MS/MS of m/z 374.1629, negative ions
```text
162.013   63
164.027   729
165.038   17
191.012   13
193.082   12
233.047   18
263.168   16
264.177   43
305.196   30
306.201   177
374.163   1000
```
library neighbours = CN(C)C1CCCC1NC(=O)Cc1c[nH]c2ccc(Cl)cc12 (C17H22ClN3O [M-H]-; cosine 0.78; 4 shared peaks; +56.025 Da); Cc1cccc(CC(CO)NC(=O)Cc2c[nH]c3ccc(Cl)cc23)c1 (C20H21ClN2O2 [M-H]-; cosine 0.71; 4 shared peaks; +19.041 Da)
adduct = [M-H]-
formula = C20H26ClN3O2
groups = amide, tertiary amine, benzene ring, indole, piperidine, aryl chloride
smiles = O=C(Cc1c[nH]c2cc(Cl)ccc12)NC1CCN(CC2CCOC2)CC1
instrument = Bruker timsTOF Pro 2
collision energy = 40 eV
ccs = 198.6
